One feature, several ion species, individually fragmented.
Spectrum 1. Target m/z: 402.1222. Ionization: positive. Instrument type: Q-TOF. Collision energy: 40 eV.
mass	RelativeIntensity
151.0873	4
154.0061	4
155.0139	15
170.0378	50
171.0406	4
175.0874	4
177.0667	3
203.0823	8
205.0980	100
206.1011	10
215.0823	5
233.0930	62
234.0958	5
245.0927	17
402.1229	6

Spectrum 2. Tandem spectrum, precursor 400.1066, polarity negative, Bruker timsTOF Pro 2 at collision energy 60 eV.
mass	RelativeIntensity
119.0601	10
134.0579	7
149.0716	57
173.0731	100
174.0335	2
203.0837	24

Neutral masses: 401.1149 from 402.1222 as [M+H]+; 401.1139 from 400.1066 as [M-H]-.
1. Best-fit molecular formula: C20H20ClN3O4
2. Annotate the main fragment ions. from the [M-H]- precursor, 149.0716 C8H9N2O-, 119.0601 C7H7N2-
3. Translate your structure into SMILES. COc1ccc(Cl)cc1N1CC(C(=O)Nc2cnc3c(c2)COCC3)CC1=O
4. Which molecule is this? 1-(5-chloro-2-methoxyphenyl)-5-oxo-N-{5H,7H,8H-pyrano[4,3-b]pyridin-3-yl}pyrrolidine-3-carboxamide
